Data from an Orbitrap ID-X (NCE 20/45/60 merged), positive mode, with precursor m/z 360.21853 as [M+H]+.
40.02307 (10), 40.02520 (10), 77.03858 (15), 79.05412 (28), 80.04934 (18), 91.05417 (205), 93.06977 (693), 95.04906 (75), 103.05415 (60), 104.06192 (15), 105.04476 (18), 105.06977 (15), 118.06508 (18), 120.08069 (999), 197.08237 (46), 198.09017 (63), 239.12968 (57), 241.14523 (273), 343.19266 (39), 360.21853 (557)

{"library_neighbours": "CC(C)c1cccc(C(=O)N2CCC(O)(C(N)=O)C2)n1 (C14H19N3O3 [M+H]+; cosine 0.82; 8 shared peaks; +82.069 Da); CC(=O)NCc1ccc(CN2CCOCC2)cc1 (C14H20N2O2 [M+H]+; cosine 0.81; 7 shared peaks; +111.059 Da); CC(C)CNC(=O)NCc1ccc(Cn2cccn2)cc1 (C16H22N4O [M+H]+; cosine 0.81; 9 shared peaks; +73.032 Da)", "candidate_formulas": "C22H25N5 (+0.7 ppm), C13H31ClFN5O3 (+3.6 ppm), C10H29N7O7 (-4.4 ppm); 16 CHNOPSFCl formulas within 5 ppm", "formula": "C22H25N5", "diagnostic_ions": "91.05417 = benzyl/tropylium", "class": "Organoheterocyclic compounds > Quinolines and derivatives > Imidazoquinolines", "name": "TLR7/8 agonist 1", "smiles": "CCCCc1nc2c(N)nc3ccccc3c2n1Cc1ccc(CN)cc1"}
